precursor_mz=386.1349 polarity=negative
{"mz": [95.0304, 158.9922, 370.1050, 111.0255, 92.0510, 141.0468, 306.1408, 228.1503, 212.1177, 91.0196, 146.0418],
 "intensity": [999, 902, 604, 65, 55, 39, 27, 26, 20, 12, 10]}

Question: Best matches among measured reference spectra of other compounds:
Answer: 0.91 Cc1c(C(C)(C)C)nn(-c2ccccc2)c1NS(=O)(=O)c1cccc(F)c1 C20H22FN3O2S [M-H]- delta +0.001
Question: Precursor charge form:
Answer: [M-H]-
Question: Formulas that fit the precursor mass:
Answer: C20H22FN3O2S (+1.3 ppm), C17H26NO7P (-6.5 ppm), C11H21F3N7O3P (+6.8 ppm), C24H22NO2P (+8.7 ppm); 112 CHNOPSFCl formulas within 10 ppm
Question: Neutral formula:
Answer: C20H22FN3O2S
Question: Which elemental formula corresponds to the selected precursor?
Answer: C20H21FN3O2S-
Question: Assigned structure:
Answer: Cc1c(C(C)(C)C)nn(-c2ccccc2)c1NS(=O)(=O)c1ccc(F)cc1
Question: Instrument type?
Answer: Bruker timsTOF Pro 2
Question: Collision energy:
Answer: 60 eV
Question: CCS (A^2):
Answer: 187.2
